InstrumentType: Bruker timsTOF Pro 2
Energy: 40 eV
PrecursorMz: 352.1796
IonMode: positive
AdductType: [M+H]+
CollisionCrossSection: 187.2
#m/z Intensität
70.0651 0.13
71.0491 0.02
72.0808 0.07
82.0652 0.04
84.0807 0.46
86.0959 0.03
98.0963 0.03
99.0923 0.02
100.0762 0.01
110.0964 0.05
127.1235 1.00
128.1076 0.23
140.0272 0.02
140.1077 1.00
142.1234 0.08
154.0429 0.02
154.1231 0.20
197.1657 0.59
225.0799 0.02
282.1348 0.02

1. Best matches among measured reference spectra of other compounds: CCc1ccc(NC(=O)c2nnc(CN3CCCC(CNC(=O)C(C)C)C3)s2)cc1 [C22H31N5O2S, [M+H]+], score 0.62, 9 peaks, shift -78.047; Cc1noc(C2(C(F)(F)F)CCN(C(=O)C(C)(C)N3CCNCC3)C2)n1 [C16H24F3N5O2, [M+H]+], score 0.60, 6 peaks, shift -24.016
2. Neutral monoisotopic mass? 351.1714
3. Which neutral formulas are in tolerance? C18H26ClN3O2 (+2.8 ppm), C11H23ClFN9O (+7.2 ppm), C12H25N5O7 (-8.8 ppm); 42 CHNOPSFCl formulas within 10 ppm
4. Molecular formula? C18H26ClN3O2
5. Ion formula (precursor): C18H27ClN3O2+
6. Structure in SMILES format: CCCC(=O)N1CCCN(C(C)C(=O)Nc2ccccc2Cl)CC1
7. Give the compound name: 2-(4-butanoyl-1,4-diazepan-1-yl)-N-(2-chlorophenyl)propanamide
